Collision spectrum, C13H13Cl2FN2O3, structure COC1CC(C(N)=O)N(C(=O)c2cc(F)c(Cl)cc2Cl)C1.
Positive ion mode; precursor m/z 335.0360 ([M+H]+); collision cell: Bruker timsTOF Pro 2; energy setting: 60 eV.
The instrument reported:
TALL, 30-100%:
190.947 / 162.952
MEDIUM, 5-30%:
190.959 / 142.945 / 127.983
SHORT, 0-5%:
107.976
CCS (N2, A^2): 244.4
